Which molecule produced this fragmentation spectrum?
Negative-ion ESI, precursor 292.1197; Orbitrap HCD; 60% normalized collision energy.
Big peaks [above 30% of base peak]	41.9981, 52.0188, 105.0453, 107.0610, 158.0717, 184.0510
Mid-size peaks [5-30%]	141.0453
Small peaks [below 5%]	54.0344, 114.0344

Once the [M-H]- adduct is accounted for, M = 292.1197 + 1.0073 = 293.1270 Da.
Considering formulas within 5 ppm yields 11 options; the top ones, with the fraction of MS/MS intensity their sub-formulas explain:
C8H19N7O3S -0.1 ppm, 59%
C8H16F5N5O -1.8 ppm, 54%
C16H15N5O -2.3 ppm, 100%
C8H17ClFN9 -3.3 ppm, 82%
Anyone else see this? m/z 41.9981 fits CNO- from C16H15N5O but nothing from C8H17ClFN9.
Consensus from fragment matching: C16H15N5O (-2.3 ppm error, RDBE 12).
Working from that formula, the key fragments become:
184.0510 C10H6N3O-, loss of C6H8N2
158.0717 C9H8N3-, loss of C7H6N2O
141.0453 C9H5N2-, loss of C7H9N3O
107.0610 C6H7N2-, loss of C10H7N3O
105.0453 C6H5N2-, loss of C10H9N3O
52.0188 C3H2N-, loss of C13H12N4O
41.9981 CNO-, loss of C15H14N4; cyanate
Hence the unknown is c1(-c2cccc(NC(=O)c3n[nH]c4c3CCC4)c2)ccn[nH]1, corresponding to C16H15N5O.
